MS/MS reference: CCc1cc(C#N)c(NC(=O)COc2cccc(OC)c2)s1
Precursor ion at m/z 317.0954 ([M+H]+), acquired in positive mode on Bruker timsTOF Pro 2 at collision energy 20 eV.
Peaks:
77.038 [0.02] "C6H5+" / 107.050 [0.11] "C7H7O+"
109.065 [0.11] "C7H9O+" / 125.060 [0.25] "C7H9O2+"
137.060 [1.00] "C8H9O2+" / 151.033 [0.02] "C7H7N2S+"
153.048 [0.05] "C7H9N2S+" / 165.052 [0.31]
193.044 [0.10] "C9H9N2OS+" / 203.020 [0.17]
289.102 [0.14] "C15H17N2O2S+" / 299.084 [0.06] "C16H15N2O2S+"
300.069 [0.48] "C16H14NO3S+" / 302.068 [0.05]
317.095 [0.03] "C16H17N2O3S+"
Ion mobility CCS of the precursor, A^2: 169.6
